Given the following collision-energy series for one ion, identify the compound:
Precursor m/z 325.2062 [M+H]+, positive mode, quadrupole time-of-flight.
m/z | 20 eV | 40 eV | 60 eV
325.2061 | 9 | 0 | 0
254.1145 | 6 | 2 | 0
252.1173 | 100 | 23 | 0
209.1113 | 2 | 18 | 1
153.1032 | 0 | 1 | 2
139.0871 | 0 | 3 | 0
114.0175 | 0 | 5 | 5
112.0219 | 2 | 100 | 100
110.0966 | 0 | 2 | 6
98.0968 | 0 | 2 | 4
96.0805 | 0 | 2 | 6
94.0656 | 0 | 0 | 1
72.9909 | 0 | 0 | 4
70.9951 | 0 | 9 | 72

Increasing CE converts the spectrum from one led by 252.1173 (C12H18N3OS+) to one led by 112.0219 (C5H6NS+).
Formula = C16H28N4OS
Smiles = Cc1nc(CN2CCC(CNC(=O)NC(C)(C)C)CC2)cs1
